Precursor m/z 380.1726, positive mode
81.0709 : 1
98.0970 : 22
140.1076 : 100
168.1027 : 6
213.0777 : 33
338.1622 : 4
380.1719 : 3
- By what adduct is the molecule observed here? [M+H]+
- Neutral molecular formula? C20H21N5O3
- RDBE: 13
- Translate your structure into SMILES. CC(=O)NC(c1nc(-c2ccc(Oc3ncccn3)cc2)no1)C1CCCC1
- Which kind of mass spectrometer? Bruker timsTOF Pro 2
- Energy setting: 20 eV
- Collision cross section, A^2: 198.2
